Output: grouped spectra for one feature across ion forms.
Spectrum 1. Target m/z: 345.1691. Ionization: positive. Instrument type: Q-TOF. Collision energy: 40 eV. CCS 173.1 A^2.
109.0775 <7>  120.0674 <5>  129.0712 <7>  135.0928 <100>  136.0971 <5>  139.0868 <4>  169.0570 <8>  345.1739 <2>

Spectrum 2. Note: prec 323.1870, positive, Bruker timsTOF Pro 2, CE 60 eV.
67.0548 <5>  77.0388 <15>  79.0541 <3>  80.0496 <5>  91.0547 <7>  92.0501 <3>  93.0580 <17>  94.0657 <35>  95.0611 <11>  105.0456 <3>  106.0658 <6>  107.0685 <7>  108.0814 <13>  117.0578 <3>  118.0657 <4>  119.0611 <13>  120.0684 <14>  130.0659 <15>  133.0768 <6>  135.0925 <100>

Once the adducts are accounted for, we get 322.1799 from 345.1691 as [M+Na]+; 322.1797 from 323.1870 as [M+H]+.
Question: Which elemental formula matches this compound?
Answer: C19H22N4O
Question: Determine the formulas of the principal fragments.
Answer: from the [M+Na]+ precursor, 135.0928 C8H11N2+; 129.0712 C10H9+; 109.0775 C6H9N2+
Question: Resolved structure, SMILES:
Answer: Cn1ncc2c1CCCC2NC(=O)CCc1c[nH]c2ccccc12
